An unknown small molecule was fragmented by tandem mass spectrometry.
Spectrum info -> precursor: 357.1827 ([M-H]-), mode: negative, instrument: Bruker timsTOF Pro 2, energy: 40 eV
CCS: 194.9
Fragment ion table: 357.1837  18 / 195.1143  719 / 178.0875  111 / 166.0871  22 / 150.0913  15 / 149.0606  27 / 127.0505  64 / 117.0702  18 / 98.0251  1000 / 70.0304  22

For [M-H]- the neutral molecule weighs 357.1827 + 1.0073 = 358.1900.
Tolerance 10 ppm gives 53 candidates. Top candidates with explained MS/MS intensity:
C13H26N8O2S +0.1 ppm, 100%
C17H27FN2O5 -1.2 ppm, 100%
C20H26N2O4 +2.0 ppm, 100%
C15H27ClN6O2 +4.4 ppm, 100%
Rather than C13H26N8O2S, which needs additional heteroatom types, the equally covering C20H26N2O4 is selected (+2.0 ppm, RDBE 9).
Interpreting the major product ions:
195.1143 C10H15N2O2-, loss of C10H10O2
178.0875 C10H12NO2-, loss of C10H13NO2
127.0505 C5H7N2O2-, loss of C15H18O2
98.0251 C4H4NO2-, loss of C16H21NO2
Final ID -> O=C(O)C(CNC(=O)C1CC(=O)N(C2CCCC2)C1)Cc1ccccc1 | C20H26N2O4
